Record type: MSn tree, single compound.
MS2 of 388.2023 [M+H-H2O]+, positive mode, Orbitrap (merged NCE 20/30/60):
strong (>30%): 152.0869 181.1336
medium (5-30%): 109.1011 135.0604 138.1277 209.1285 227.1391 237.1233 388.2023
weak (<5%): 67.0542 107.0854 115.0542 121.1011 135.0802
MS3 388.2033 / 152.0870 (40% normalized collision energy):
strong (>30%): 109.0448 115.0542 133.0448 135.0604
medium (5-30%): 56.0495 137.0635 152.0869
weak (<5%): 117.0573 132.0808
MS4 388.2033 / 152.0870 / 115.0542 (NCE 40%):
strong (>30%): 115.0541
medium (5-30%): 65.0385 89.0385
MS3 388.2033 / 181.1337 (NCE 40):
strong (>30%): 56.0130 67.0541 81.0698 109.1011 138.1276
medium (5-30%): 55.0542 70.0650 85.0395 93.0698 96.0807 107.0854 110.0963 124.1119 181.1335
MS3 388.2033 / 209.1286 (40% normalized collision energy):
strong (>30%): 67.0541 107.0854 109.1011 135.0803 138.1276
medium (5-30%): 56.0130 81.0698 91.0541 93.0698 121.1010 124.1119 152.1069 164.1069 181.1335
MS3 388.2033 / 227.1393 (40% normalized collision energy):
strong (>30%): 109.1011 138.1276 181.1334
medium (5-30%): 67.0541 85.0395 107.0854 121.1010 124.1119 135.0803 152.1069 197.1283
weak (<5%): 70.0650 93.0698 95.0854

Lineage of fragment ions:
C21H27FN3O3+, minus C12H16N2O3 gives C9H11FN+, minus FH4N gives C9H7+
C21H27FN3O3+, minus C11H10FNO2 gives C10H17N2O+
C21H27FN3O3+, minus C10H10FNO gives C11H17N2O2+
Suggest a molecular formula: C21H28FN3O4. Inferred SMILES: CC1CC(C)CC2(C1)NC(=O)N(CC(=O)NC(C)C(O)c1ccc(F)cc1)C2=O.
